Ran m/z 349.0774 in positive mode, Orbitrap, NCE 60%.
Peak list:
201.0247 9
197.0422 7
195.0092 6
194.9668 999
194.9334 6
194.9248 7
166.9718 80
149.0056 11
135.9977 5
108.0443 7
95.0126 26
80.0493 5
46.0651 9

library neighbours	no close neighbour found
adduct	[M+H]+
neutral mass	348.0699
candidate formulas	C17H17ClN2O2S (+0.6 ppm), C10H17FO12 (-0.8 ppm), C13H15F2N2O5P (+4.2 ppm), C11H13FN4O8 (-4.6 ppm); 59 CHNOPSFCl formulas within 5 ppm
formula	C17H17ClN2O2S
fragments	194.9668 C9H4ClOS+; 166.9718 C8H4ClS+
smiles	CN(C)C(CNC(=O)c1sc2ccccc2c1Cl)c1ccco1
